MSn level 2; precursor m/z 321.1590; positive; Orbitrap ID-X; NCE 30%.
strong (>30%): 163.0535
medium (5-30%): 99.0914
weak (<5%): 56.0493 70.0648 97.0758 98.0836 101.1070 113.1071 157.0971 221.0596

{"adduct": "[M+H]+", "candidate_formulas": "C12H24N4O4S (-0.3 ppm), C12H21F5N2O2 (-1.9 ppm), C9H22F2N4O6 (+3.1 ppm), C12H22ClFN6O (-3.3 ppm); 16 CHNOPSFCl formulas within 5 ppm", "formula": "C12H24N4O4S", "fragments": "163.0535 C5H11N2O2S+, 99.0914 C5H11N2+", "name": "2-{4-[(4-methylpiperazin-1-yl)sulfonyl]piperazin-1-yl}propanoic acid", "smiles": "CC(C(=O)O)N1CCN(S(=O)(=O)N2CCN(C)CC2)CC1"}
